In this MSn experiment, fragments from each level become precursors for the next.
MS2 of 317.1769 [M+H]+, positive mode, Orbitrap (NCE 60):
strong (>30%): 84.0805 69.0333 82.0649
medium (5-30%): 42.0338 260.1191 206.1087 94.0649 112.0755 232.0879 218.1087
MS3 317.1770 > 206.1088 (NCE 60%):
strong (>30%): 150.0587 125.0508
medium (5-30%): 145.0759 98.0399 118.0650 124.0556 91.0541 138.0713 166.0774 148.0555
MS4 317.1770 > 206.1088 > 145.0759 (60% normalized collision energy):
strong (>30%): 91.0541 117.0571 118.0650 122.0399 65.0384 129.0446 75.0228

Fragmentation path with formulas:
C17H22FN4O+ -(C6H9NO)-> C11H13FN3+ -(C2H4FN)-> C9H9N2+
formula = C17H21FN4O
smiles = Cc1cc(C)n(-c2ccc(NC(=O)C3CCN(C)C3)cc2F)n1
